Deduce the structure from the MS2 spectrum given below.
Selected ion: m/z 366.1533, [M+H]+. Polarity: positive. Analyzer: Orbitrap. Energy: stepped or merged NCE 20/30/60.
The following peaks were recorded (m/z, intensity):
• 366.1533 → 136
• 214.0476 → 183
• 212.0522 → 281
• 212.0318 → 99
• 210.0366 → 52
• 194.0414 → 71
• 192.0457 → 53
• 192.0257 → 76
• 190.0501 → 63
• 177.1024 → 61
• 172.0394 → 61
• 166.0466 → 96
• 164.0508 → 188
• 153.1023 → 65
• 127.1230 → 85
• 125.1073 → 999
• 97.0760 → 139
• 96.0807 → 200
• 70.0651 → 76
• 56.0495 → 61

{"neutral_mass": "365.1463", "precursor_ion": "C17H19F3N5O+", "fragments": "127.1230 C7H15N2+, 125.1073 C7H13N2+, 97.0760 C5H9N2+, 96.0807 C6H10N+, 70.0651 C4H8N+", "diagnostic_ions": "70.0651 = pyrrolinium (proline/pyrrolidine immonium)", "formula": "C17H18F3N5O", "rdbe": "10", "groups": "amide, tertiary amine, benzene ring, piperazine, pyrrolidine, trifluoromethyl", "smiles": "O=C(c1cn(-c2ccccc2C(F)(F)F)nn1)N1CCN2CCCC2C1"}
